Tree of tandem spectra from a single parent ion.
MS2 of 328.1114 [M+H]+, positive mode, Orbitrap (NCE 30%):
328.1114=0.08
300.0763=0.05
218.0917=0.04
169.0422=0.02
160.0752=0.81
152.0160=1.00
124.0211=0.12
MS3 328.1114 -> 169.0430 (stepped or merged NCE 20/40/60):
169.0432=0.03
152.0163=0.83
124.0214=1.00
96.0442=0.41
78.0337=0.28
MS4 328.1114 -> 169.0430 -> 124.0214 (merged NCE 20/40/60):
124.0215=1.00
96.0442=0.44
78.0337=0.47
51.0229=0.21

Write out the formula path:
C17H18N3O2S+ -(C10H9NO)-> C7H9N2OS+ -(CH3NO)-> C6H6NS+
1. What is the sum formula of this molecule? C17H17N3O2S
2. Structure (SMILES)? O=C(CSc1ccccn1)NCc1ccc2c(c1)CCC(=O)N2
3. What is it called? N-[(2-oxo-1,2,3,4-tetrahydroquinolin-6-yl)methyl]-2-(pyridin-2-ylsulfanyl)acetamide
